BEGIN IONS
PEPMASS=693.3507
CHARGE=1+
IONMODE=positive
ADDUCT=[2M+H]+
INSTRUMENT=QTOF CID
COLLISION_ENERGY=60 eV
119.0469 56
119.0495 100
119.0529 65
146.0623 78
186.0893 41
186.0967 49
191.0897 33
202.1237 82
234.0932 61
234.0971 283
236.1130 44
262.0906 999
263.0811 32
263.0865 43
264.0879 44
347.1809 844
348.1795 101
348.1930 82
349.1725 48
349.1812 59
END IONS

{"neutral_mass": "346.1715", "precursor_ion": "C38H53N4O4S2+", "fragments": "262.0906 C14H16NO2S+; 234.0932 C13H16NOS+; 202.1237 C13H16NO+; 191.0897 C12H15S+; 146.0623 C6H12NOS+; 119.0495 C8H7O+", "formula": "C19H26N2O2S", "rdbe": "8", "groups": "amide, lactam, thioether, benzene ring, piperidine", "smiles": "O=C1NCCCCC1SCc1cccc(C(=O)N2CCCCC2)c1"}
